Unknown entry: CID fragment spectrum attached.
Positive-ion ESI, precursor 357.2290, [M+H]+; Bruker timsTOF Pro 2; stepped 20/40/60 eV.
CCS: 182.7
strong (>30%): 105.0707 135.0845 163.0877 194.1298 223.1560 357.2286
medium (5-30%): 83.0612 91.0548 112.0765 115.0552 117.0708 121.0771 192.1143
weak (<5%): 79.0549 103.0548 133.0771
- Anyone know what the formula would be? C20H28N4O2
- Give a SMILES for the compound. C1CC(=O)N(C)C(c2nccn2C)C1CNC(C)c1cccc(CO)c1
